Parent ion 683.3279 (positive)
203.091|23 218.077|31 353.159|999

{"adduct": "[2M+Na]+", "formula": "C17H22N4O3", "fragments": "353.159 C17H22N4NaO3+", "instrument": "Bruker timsTOF Pro 2", "collision_energy": "stepped 20/40/60 eV", "ccs": "245.8"}
